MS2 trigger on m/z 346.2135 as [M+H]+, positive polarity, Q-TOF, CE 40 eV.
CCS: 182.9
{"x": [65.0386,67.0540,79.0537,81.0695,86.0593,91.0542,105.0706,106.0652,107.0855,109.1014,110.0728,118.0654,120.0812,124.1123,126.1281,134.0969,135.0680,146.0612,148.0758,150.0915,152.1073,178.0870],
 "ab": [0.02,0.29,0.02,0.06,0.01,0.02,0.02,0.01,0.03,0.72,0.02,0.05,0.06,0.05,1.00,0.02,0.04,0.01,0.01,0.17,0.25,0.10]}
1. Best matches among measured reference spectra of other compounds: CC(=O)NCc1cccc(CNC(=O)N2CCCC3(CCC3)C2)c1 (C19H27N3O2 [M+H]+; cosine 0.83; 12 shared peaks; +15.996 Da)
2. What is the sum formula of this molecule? C19H27N3O3
3. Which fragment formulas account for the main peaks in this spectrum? 152.1073 C9H14NO+; 150.0915 C9H12NO+; 126.1281 C8H16N+; 109.1014 C8H13+; 67.0540 C5H7+
4. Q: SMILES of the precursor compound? COCC(=O)Nc1cccc(CNC(=O)N2CCCC3CCCC32)c1
